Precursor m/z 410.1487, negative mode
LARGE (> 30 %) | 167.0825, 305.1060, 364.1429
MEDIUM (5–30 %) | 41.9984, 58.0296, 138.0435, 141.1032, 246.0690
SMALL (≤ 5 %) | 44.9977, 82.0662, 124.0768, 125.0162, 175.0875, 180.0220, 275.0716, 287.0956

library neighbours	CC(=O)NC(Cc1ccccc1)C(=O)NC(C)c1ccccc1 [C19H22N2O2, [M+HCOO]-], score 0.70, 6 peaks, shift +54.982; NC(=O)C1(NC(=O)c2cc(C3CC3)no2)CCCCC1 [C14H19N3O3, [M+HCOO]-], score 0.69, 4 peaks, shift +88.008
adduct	[M+HCOO]-
formula	C18H24ClN3O3
smiles	CNC(=O)C1(NC(=O)CC(NC(C)=O)c2ccc(Cl)cc2)CCCC1
name	1-[3-(4-chlorophenyl)-3-acetamidopropanamido]-N-methylcyclopentane-1-carboxamide
instrument	Orbitrap ID-X, MSn scans merged into one pseudo-MS2
collision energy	stepped or merged NCE 15/20/40/60
